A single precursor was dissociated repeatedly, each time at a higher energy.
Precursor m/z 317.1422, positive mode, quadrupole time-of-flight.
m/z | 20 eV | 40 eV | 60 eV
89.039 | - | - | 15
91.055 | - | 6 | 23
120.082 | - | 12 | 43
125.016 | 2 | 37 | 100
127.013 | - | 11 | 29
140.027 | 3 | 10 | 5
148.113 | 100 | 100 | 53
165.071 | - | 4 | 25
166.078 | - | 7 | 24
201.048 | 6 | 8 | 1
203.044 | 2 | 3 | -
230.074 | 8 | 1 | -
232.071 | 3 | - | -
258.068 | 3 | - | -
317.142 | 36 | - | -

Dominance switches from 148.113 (C10H14N+) to 125.016 (C7H6Cl+) across the collision energy range.
{"adduct": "[M+H]+", "fragments": "148.113 C10H14N+; 125.016 C7H6Cl+; 120.082 C8H10N+; 91.055 C7H7+; 89.039 C7H5+", "formula": "C18H21ClN2O", "smiles": "CCN(C)C(C(=O)NCc1ccc(Cl)cc1)c1ccccc1"}
